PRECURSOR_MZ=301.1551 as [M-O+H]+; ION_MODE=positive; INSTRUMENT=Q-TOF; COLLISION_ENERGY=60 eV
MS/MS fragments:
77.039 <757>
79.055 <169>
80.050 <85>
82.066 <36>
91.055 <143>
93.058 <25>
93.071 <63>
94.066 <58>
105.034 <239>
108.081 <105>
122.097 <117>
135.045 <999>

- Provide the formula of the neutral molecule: C17H20N2O4
- Candidate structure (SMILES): CC(Oc1ccc(OCc2noc3c2CCCC3)cc1)C(N)=O
